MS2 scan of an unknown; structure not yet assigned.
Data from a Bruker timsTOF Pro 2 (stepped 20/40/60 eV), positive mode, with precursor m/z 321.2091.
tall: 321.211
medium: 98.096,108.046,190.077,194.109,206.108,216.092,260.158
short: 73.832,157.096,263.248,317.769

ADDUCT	[M+H]+
FORMULA	C17H25FN4O
SMILES	n1c(N2CCN(CC(C)(C)O)C(C)C2)n(C)c2cc(F)ccc12
